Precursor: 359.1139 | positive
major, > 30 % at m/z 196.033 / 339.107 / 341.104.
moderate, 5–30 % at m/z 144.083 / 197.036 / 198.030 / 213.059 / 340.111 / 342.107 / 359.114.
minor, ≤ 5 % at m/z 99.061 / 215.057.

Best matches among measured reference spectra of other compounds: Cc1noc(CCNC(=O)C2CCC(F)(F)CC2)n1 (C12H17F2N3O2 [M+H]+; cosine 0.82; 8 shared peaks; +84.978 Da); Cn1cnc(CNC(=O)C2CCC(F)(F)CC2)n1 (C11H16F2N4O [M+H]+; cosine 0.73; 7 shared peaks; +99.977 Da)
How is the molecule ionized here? [M+H]+
Anyone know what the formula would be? C17H18ClF3N2O
double_bond_equivalents: 8
What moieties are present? amide, benzene ring, indole, aryl fluoride, aryl chloride
Which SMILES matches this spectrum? O=C(NCCc1c[nH]c2cc(F)c(Cl)cc12)C1CCCC(F)(F)C1
Exam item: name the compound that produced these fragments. N-[2-(5-chloro-6-fluoro-1H-indol-3-yl)ethyl]-3,3-difluorocyclohexane-1-carboxamide
Instrument: Bruker timsTOF Pro 2
Energy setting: 20 eV
CCS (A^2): 175.1
